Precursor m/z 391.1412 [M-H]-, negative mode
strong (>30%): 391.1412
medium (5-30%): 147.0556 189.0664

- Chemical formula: C21H20N4O4
- Proper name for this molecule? N-(2-METHYL-3-{3-[2-OXO-3-(PROPAN-2-YL)-2,3-DIHYDRO-1,3-BENZOXAZOL-6-YL]-1,2,4-OXADIAZOL-5-YL}PHENYL)ACETAMIDE
- Enter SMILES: CC(=O)Nc1cccc(-c2nc(-c3ccc4c(c3)oc(=O)n4C(C)C)no2)c1C
- Which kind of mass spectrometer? Orbitrap ID-X
- Energy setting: NCE 20
